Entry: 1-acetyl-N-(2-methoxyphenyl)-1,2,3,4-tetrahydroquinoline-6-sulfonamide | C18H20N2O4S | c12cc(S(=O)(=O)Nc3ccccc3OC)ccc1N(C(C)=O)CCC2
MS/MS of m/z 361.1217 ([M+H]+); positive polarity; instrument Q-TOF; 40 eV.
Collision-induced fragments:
[
(77.0388;2) [C6H5+]
(80.0496;9) [C5H6N+]
(94.0657;4) [C6H8N+]
(108.0452;74) [C6H6NO+]
(118.0649;2) [C8H8N+]
(123.0687;97) [C7H9NO+]
(132.0815;23) [C9H10N+]
(133.0886;22) [C9H11N+]
(146.0614;3) [C9H8NO+]
(148.0764;61) [C9H10NO+]
(174.0920;100) [C11H12NO+]
]
